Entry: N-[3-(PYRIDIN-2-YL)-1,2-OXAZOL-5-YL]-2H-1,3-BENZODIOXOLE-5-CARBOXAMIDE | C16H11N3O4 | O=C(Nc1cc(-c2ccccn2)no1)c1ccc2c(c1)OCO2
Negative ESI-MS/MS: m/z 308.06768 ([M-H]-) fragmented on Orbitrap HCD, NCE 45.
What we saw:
# LOW ABUNDANCE
133.01640 132.04498 133.02821
# LESS ABUNDANT
146.02403 175.02681 72.99254 121.02897 41.99804 117.04522 134.02414 148.03963 176.03459 308.06683 149.02390 123.04460 116.01356
# ABUNDANT
118.02925 204.02948
